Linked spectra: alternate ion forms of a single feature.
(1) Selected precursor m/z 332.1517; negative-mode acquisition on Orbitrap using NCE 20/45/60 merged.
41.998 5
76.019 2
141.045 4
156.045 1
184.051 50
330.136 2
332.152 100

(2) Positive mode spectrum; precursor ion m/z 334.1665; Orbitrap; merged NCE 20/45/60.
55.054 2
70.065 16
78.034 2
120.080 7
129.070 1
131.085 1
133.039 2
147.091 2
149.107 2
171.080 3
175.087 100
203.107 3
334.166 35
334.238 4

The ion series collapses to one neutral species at 333.1590 from 332.1517 as [M-H]-, 333.1592 from 334.1665 as [M+H]+.
{"formula": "C19H19N5O", "fragments": "from the [M-H]- precursor, 184.051 C10H6N3O-, 141.045 C9H5N2-, 41.998 CNO-", "smiles": "O=C(Nc1cccc(-c2ccn[nH]2)c1)c1ccc(N2CCCC2)nc1"}
